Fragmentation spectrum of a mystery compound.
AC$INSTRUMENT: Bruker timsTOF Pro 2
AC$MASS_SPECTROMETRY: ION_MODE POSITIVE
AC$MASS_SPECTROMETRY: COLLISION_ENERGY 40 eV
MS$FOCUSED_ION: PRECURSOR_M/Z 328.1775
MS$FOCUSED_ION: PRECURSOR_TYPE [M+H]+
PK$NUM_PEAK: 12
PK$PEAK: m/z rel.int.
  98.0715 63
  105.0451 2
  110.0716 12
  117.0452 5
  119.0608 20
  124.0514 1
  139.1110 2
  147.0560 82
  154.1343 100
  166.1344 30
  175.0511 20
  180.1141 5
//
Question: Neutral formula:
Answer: C17H21N5O2
Question: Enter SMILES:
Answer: Cc1ccn(CC(=O)Nc2cc(C(C)(C)C)nn2C)c(=O)c1C#N
Question: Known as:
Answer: N-(3-tert-butyl-1-methyl-1H-pyrazol-5-yl)-2-(3-cyano-4-methyl-2-oxo-1,2-dihydropyridin-1-yl)acetamide
